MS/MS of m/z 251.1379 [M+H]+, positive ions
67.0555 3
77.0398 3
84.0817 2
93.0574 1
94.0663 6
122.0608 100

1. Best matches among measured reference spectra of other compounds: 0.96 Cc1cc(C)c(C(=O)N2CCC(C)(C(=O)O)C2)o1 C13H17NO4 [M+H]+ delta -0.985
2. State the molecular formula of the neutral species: C13H18N2O3
3. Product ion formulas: 122.0608 C7H8NO+; 94.0663 C6H8N+
4. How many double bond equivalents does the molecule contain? 6
5. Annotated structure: Cc1ccc(C(=O)NC(C)(C(=O)O)C2CC2)n1C
6. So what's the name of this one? 2-cyclopropyl-2-[(1,5-dimethyl-1H-pyrrol-2-yl)formamido]propanoic acid
7. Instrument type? Bruker timsTOF Pro 2
8. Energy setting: stepped 20/40/60 eV
9. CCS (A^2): 155.8
